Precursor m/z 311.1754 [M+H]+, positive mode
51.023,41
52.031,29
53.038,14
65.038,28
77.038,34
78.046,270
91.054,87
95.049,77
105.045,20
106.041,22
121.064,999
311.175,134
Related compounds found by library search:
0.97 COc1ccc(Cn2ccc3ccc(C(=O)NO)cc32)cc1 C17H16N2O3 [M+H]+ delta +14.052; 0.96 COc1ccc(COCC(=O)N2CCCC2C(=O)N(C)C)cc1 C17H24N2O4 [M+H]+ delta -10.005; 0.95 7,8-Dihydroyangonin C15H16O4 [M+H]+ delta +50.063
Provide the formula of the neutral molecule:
C19H22N2O2
What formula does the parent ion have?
C19H23N2O2+
Write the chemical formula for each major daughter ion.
121.064 C8H9O+, 95.049 C6H7O+, 91.054 C7H7+, 78.046 C6H6+, 51.023 C4H3+
How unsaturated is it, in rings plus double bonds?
10
Functional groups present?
methoxy, tertiary amine, benzene ring, pyridine, piperidine
Structure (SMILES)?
C(c1ccc(OC)cc1)N1CC2CC(C1)c1cccc(=O)n1C2
Instrument:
Orbitrap ID-X, MSn scans merged into one pseudo-MS2
Collision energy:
stepped or merged NCE 15/20/30/40/60
